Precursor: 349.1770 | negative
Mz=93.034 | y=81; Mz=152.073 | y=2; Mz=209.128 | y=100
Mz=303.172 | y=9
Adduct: [M+HCOO]-
Neutral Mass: 304.1787
Candidate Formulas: C17H24N2O3 (+0.3 ppm), C10H24N8OS (-1.9 ppm), C12H25ClN6O (+3.2 ppm), C16H29ClO3 (-5.7 ppm), C15H23F3N2O (+8.4 ppm); 15 CHNOPSFCl formulas within 10 ppm
Formula: C17H24N2O3
Fragments: 303.172 C17H23N2O3-, 209.128 C11H17N2O2-, 93.034 C6H5O-
Smiles: CCNC(=O)C1(NC(=O)CCOc2ccccc2)CCCC1
Instrument: Bruker timsTOF Pro 2
Collision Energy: 20/40/60 eV combined
Ccs: 184.4
